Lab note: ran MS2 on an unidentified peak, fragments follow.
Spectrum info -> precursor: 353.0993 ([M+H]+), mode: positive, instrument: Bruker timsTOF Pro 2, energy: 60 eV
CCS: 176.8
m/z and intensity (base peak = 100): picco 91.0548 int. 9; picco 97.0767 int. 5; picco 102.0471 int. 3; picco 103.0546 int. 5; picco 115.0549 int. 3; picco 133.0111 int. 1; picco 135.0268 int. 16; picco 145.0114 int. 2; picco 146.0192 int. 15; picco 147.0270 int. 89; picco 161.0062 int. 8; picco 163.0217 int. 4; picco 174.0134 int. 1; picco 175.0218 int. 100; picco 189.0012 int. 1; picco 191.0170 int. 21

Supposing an [M+H]+ ion, M works out to 353.0993 - 1.0073 = 352.0920 Da.
120 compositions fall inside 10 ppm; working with C16H20N2O3S2 (+1.4 ppm; RDBE 8).
Interpreting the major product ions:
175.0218 C10H7OS+, loss of C6H14N2O2S
163.0217 C9H7OS+, loss of C7H14N2O2S
161.0062 C9H5OS+, loss of C7H16N2O2S
147.0270 C9H7S+, loss of C7H14N2O3S
146.0192 C9H6S+, loss of C7H15N2O3S
135.0268 C8H7S+, loss of C8H14N2O3S
97.0767 C5H9N2+, loss of C11H12O3S2
Fragmentation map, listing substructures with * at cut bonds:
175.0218 *Cc1c(C(*)=O)sc2ccccc12
163.0217 *C(=O)c1sc2ccccc2c1*
161.0062 *C(=O)c1sc2ccccc2c1*
147.0270 *Cc1c(*)sc2ccccc12
Conclusion: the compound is CC1CN(C(=O)c2sc3ccccc3c2CS(C)(=O)=O)CCN1, formula C16H20N2O3S2.
Isomeric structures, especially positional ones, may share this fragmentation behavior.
